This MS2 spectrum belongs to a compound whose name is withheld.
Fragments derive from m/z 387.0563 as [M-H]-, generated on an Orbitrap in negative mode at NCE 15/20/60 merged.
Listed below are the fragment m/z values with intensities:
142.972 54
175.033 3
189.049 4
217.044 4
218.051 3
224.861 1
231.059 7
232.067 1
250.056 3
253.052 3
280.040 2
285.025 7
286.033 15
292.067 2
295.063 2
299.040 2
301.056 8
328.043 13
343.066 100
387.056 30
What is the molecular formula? C19H17ClN2O3S
Please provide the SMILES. CC(=O)Nc1cccc2c1c(Sc1ccc(Cl)cc1)c(C)n2CC(=O)O
